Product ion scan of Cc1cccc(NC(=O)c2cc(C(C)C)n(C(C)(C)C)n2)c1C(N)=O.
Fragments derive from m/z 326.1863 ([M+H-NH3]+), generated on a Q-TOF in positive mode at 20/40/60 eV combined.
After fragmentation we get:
270.1241  1.00
137.0718  0.92
122.0483  0.06
326.1872  0.06
160.0401  0.06
134.0606  0.06
95.0245  0.03
94.0530  0.03
228.0771  0.02
